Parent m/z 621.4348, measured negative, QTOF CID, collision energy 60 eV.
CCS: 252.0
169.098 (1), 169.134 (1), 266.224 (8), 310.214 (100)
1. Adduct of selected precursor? [2M-H]-
2. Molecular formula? C16H29N3O3
3. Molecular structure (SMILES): CC1CCCC(NC(=O)CN2CCN(C(C)C(=O)O)CC2)C1
